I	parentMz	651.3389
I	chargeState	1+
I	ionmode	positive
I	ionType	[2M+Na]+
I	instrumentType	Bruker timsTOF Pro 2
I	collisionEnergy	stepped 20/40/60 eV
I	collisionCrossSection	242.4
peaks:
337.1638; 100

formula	C17H22N4O2
fragments	337.1638 C17H22N4NaO2+
